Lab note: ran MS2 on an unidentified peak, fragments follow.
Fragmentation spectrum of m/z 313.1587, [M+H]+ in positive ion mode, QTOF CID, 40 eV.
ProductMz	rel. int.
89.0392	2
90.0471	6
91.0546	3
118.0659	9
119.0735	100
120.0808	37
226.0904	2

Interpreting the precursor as [M+H]+ gives M = 313.1587 - 1.0073, i.e. 312.1514 Da.
Elemental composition C15H24N2O3S (+2.1 ppm, RDBE 5), picked from 35 formulas within 10 ppm.
Explained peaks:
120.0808 C8H10N+, loss of C7H15NO3S
119.0735 C8H9N+, loss of C7H16NO3S
118.0659 C8H8N+, loss of C7H17NO3S
91.0546 C7H7+, loss of C8H18N2O3S; benzyl/tropylium
90.0471 C7H6+, loss of C8H19N2O3S
Interpreted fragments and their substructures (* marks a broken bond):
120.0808 *CNc1cccc(C*)c1
119.0735 *CNc1cccc(C*)c1
118.0659 *CNc1cccc(C*)c1
91.0546 *Cc1cccc(*)c1
In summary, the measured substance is CCCNC(=O)CNc1cccc(CS(=O)(=O)C(C)C)c1, of composition C15H24N2O3S.
